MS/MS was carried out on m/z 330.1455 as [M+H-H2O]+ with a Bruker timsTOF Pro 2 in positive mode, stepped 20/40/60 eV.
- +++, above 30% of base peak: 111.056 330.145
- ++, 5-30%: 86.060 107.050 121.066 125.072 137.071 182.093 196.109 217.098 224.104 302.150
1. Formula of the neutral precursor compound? C17H21N3O5
2. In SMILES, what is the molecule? Cn1cc(OC2COCC2NC(=O)COc2ccc(CO)cc2)cn1
3. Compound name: 2-[4-(hydroxymethyl)phenoxy]-N-[(3S,4S)-4-[(1-methyl-1H-pyrazol-4-yl)oxy]oxolan-3-yl]acetamide
